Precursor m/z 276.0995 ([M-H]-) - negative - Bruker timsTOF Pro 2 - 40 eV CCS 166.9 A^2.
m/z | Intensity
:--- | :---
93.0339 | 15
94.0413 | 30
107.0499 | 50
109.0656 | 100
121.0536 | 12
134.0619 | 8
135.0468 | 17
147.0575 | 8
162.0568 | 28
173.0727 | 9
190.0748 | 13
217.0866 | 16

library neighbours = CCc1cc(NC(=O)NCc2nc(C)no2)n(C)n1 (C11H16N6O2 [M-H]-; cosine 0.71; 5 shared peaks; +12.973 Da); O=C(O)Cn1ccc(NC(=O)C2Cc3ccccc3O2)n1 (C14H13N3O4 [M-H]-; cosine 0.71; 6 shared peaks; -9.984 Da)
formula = C13H15N3O4
smiles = Cc1oc(C)c(C(=O)Nc2cnn(CC(=O)O)c2)c1C
